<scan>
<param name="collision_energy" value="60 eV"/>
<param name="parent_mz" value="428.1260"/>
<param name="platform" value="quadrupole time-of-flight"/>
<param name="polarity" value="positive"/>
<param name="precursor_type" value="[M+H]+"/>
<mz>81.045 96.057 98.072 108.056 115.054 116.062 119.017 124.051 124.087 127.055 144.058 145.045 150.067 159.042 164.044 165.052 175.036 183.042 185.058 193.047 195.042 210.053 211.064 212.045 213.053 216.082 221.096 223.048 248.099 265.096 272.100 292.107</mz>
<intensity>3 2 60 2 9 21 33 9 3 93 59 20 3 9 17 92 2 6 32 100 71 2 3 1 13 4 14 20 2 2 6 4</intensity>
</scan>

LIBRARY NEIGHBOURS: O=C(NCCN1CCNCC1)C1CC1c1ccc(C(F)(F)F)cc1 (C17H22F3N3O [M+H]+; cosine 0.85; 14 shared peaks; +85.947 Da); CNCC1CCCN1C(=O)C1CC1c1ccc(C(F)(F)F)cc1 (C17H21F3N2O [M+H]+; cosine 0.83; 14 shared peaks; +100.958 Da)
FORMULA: C19H20F3N3O3S
FRAGMENTS: 195.042 C11H6F3+; 185.058 C10H8F3+; 127.055 C10H7+; 119.017 C4H7O2S+; 98.072 C4H8N3+
SMILES: Cc1cc(NC(=O)C2CC2c2ccc(C(F)(F)F)cc2)n(C2CCS(=O)(=O)C2)n1
